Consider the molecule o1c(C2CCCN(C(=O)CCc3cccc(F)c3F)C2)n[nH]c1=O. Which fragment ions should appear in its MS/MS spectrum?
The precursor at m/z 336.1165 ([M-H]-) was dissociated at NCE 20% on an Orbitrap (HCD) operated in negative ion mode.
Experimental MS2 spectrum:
41.998: 29
61.988: 7
168.077: 48
336.116: 100
